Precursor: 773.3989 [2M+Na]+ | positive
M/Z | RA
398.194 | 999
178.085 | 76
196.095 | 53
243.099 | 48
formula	C21H29NO5
fragments	398.194 C21H29NNaO5+, 243.099 C13H16NaO3+, 196.095 C8H15NNaO3+, 178.085 C8H13NNaO2+
name	3-[2-(6-methoxy-1,2,3,4-tetrahydronaphthalen-1-yl)-N-(oxan-4-yl)acetamido]propanoic acid
smiles	COc1ccc2c(c1)CCCC2CC(=O)N(CCC(=O)O)C1CCOCC1
instrument	Bruker timsTOF Pro 2
collision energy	20/40/60 eV combined
ccs	270.0
